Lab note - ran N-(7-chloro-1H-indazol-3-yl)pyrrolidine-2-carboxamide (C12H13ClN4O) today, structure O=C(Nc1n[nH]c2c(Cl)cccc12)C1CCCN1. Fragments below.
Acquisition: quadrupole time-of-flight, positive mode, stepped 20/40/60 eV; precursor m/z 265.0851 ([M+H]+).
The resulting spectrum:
68.0495/20 = C4H6N+;70.0652/1000 = C4H8N+;105.0450/25;133.0638/91;168.0329/134 = C7H7ClN3+;178.0171/53 = C8H5ClN3+;196.0275/34 = C8H7ClN3O+;247.0753/21 = C12H12ClN4+;
265.0859/105 = C12H14ClN4O+
Collision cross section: 161.5
